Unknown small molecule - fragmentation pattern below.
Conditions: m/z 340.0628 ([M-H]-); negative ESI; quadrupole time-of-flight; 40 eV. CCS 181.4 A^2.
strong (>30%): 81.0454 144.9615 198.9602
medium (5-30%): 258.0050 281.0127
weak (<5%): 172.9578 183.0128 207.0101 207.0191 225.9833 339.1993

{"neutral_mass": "341.0698", "precursor_ion": "C15H16Cl2N3O2-", "fragments": "225.9833 C10H6Cl2NO-, 198.9602 C8H3Cl2NO-, 144.9615 C6H3Cl2-, 81.0454 C4H5N2-", "formula": "C15H17Cl2N3O2", "rdbe": "8", "groups": "amide, methoxy, benzene ring, pyrazole, aryl chloride", "smiles": "COCCC(NC(=O)c1ccnn1C)c1ccc(Cl)c(Cl)c1"}
